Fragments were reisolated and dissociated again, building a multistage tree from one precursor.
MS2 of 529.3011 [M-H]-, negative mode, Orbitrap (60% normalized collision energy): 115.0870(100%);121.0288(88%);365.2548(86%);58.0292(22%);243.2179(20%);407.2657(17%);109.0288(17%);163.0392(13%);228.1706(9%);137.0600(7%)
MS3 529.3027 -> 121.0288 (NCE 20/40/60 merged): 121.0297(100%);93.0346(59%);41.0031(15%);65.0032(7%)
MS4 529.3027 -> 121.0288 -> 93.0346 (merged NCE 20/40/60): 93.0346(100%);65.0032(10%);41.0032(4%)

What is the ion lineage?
C28H41N4O6- -(C21H36N4O4)-> C7H5O2- -(CO)-> C6H5O-
Question: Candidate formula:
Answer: C28H42N4O6
Question: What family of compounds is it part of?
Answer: Phenols
Question: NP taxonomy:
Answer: Alkaloids / Ornithine alkaloids / Polyamines
Question: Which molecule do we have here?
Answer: Kukoamine B
Question: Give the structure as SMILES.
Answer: NCCCN(CCCCNCCCNC(=O)CCc1ccc(O)c(O)c1)C(=O)CCc1ccc(O)c(O)c1
